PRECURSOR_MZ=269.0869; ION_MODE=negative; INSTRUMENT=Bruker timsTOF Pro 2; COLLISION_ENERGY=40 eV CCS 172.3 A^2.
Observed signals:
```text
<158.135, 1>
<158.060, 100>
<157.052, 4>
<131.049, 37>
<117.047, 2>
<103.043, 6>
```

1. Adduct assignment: [M-H]-
2. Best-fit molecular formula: C14H14N4S
3. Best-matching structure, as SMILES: Cc1ccc(CNc2cccc(-c3nnc[nH]3)c2)s1
